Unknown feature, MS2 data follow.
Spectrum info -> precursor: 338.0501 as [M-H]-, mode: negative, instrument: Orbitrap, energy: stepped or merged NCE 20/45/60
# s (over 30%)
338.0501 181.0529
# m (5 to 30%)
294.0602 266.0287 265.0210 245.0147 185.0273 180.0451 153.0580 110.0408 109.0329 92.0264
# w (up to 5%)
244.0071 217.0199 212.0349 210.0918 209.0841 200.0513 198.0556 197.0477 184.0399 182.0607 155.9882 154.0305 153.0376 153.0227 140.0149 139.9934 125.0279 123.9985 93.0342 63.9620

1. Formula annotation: C15H14FNO5S
2. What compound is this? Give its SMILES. CCOc1cccc(S(=O)(=O)Nc2ccc(C(=O)O)cc2F)c1
